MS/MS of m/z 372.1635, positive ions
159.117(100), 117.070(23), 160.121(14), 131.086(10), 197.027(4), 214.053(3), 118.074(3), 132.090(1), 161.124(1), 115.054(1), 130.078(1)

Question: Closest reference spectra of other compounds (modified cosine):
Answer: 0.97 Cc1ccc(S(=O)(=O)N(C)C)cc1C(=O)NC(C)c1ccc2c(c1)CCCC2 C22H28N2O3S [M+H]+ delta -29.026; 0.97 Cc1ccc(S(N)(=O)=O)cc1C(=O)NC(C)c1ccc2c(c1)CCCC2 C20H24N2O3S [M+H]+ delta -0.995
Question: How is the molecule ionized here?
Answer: [M+H]+
Question: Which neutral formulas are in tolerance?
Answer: C16H20F3N5O2 (-1.8 ppm), C21H25NO3S (+1.9 ppm), C16H32Cl2NO2P (+3.9 ppm), C13H30ClN5OS2 (-4.9 ppm), C10H25N7O6S (-6.7 ppm); 71 CHNOPSFCl formulas within 10 ppm
Question: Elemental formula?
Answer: C21H25NO3S
Question: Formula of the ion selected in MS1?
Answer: C21H26NO3S+
Question: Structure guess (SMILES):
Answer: Cc1ccc(C(=O)NC(C)c2ccc3c(c2)CCCC3)cc1S(C)(=O)=O
Question: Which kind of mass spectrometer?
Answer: Bruker timsTOF Pro 2
Question: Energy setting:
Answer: 40 eV
Question: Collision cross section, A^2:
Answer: 198.7
